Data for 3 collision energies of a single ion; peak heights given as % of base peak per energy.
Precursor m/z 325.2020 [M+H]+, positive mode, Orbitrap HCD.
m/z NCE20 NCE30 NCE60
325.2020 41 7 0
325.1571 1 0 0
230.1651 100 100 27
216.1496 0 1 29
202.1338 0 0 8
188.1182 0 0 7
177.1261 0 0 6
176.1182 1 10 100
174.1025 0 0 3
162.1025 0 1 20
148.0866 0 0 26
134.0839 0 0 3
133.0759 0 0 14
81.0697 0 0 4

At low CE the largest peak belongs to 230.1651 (C14H20N3+); by high CE, 176.1182 (C10H14N3+) is largest.
fragments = 230.1651 C14H20N3+; 216.1496 C13H18N3+; 176.1182 C10H14N3+; 162.1025 C9H12N3+; 148.0866 C8H10N3+; 133.0759 C8H9N2+
formula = C19H24N4O
smiles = c12nc(C)nc(N3CCCC(COc4ccncc4)C3)c1CCC2
